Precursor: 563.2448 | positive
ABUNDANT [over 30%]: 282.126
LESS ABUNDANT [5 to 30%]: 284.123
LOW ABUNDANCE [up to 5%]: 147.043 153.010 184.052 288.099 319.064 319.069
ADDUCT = [2M+H]+
NEUTRAL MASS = 281.1183
FORMULA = C15H20ClNO2
RDBE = 6
NAME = 3-chloro-N-(4-hydroxycyclohexyl)-N,2-dimethylbenzamide
SMILES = Cc1c(Cl)cccc1C(=O)N(C)C1CCC(O)CC1
INSTRUMENT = Bruker timsTOF Pro 2
COLLISION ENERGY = 20 eV
CCS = 233.3
